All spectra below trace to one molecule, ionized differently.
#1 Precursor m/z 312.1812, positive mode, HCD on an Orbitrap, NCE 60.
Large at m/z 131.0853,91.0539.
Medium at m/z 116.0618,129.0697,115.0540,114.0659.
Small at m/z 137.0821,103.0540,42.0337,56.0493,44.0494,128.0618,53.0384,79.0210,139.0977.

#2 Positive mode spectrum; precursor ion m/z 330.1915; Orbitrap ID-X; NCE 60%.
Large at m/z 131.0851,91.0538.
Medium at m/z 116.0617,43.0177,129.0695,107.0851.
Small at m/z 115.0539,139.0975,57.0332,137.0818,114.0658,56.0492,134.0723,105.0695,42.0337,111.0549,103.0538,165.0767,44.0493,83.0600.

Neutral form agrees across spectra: 329.1845 from 312.1812 as [M+H-H2O]+; 329.1842 from 330.1915 as [M+H]+.
Which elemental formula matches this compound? C17H23N5O2
Formula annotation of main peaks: from the [M+H]+ precursor, 131.0851 C10H11+; 129.0695 C10H9+; 116.0617 C9H8+; 91.0538 C7H7+; 43.0177 C2H3O+
Deduced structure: Cc1nc2n(n1)CCN(C(=O)NCc1ccc(C(C)(C)O)cc1)C2
